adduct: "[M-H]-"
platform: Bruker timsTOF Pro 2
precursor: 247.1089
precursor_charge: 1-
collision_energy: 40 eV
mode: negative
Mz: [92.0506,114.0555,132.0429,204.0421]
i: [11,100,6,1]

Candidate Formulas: C13H16N2O3 (+0.3 ppm), C10H17FN2O4 (-4.3 ppm), C8H16F4N2O2 (+5.6 ppm), C13H19ClF2 (+7.4 ppm); 10 CHNOPSFCl formulas within 10 ppm
Formula: C13H16N2O3
Rdbe: 7
Smiles: O=C(O)C1CCCN1C(=O)CCc1ccccn1
